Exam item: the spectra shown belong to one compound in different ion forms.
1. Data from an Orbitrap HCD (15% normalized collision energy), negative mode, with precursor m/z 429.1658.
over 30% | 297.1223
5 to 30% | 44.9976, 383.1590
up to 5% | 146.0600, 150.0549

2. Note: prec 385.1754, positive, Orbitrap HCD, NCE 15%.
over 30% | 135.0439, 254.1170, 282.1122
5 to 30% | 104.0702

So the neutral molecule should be 384.1676 from 429.1658 as [M+HCOO]-, 384.1681 from 385.1754 as [M+H]+.
FORMULA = C21H24N2O5
FRAGMENTS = from the [M+H]+ precursor, 282.1122 C17H16NO3+; 254.1170 C16H16NO2+; 135.0439 C8H7O2+; 104.0702 C4H10NO2+
SMILES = C(CC(=O)OC)NC(=O)C(Cc1ccccc1)NC(=O)c1ccc(OC)cc1
